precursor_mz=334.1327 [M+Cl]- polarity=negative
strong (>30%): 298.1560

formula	C17H21N3O2
fragments	298.1560 C17H20N3O2-
neutral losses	ClH (hydrogen chloride) to 298.1560
smiles	Cc1cc(C)c(-c2cc(NC(=O)C3CCOC3)n[nH]2)cc1C
instrument	Orbitrap ID-X
collision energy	NCE 20%
